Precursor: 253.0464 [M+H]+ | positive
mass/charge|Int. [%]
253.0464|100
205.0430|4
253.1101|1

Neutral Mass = 252.0391
Formula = C11H12N2OS2
Neutral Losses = CH4S (methanethiol) to 205.0430
Smiles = CSc1nc2sc3c(c2c(=O)[nH]1)CCCC3
Instrument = Orbitrap ID-X
Collision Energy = NCE 20%
